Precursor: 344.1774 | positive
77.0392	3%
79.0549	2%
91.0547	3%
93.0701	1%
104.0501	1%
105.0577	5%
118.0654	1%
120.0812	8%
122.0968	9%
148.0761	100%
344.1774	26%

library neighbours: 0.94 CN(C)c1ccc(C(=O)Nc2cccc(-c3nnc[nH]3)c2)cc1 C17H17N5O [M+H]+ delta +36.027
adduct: [M+H]+
formula: C19H22FN3O2
fragments: 148.0761 C9H10NO+; 122.0968 C8H12N+; 120.0812 C8H10N+; 105.0577 C7H7N+; 91.0547 C7H7+
smiles: CN(C)c1ccc(C(=O)Nc2cc(F)cc(N3CCOCC3)c2)cc1
name: 4-(dimethylamino)-N-[3-fluoro-5-(morpholin-4-yl)phenyl]benzamide
instrument: Bruker timsTOF Pro 2
collision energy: 20/40/60 eV combined
ccs: 190.6
